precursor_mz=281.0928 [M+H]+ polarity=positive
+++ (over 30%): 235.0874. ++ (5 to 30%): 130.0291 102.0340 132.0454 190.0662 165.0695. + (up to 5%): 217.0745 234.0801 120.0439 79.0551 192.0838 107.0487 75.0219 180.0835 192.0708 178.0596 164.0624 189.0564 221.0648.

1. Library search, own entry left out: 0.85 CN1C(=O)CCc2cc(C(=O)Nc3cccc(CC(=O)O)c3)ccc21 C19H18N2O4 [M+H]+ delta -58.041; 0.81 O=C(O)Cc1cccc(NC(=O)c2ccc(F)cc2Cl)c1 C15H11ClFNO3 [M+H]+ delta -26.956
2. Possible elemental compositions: C9H12N8OS (+0.2 ppm), C16H12N2O3 (+2.6 ppm), C13H16ClF3O (+4.8 ppm); 36 CHNOPSFCl formulas within 10 ppm
3. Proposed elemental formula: C16H12N2O3
4. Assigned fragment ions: 235.0874 C15H11N2O+; 130.0291 C8H4NO+; 102.0340 C7H4N+
5. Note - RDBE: 12
6. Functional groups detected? carboxylic acid; amide; nitrile; benzene ring
7. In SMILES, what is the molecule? N#Cc1cccc(C(=O)Nc2cccc(CC(=O)O)c2)c1
8. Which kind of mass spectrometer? Bruker timsTOF Pro 2
9. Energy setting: stepped 20/40/60 eV
10. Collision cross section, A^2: 229.5
